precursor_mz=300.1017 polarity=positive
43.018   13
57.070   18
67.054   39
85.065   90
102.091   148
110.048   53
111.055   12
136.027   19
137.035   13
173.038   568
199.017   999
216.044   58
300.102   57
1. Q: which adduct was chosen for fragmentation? [M+H]+
2. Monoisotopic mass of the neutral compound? 299.0940
3. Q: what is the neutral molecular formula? C12H17N3O4S
4. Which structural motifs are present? sulfone, urea, pyridine
5. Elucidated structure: CS(=O)(=O)c1ccc(NC(=O)NC2CCOCC2)cn1
6. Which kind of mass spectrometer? Orbitrap ID-X
7. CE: 30% (normalized)
